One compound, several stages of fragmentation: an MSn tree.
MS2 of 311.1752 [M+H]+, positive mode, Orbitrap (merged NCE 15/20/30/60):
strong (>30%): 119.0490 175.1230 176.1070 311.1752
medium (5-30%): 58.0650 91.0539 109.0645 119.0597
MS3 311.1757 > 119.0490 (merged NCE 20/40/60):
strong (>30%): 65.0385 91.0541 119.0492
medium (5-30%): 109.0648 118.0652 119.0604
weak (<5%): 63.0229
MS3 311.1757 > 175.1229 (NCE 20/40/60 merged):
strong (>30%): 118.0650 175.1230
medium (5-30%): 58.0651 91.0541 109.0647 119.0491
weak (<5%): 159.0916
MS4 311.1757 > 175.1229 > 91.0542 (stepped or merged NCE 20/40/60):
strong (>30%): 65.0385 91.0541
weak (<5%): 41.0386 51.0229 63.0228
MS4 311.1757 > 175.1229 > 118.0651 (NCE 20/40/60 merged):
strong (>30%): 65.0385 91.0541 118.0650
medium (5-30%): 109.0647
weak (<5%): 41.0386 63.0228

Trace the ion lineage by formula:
C19H23N2O2+ -(C11H16N2O)-> C8H7O+
C19H23N2O2+ -(C8H8O2)-> C11H15N2+ -(C4H8N2)-> C7H7+
C19H23N2O2+ -(C8H8O2)-> C11H15N2+ -(C3H7N)-> C8H8N+
Q: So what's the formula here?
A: C19H22N2O2
Q: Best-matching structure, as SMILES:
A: Cc1cccc(C(=O)NCC(C)NC(=O)c2cccc(C)c2)c1
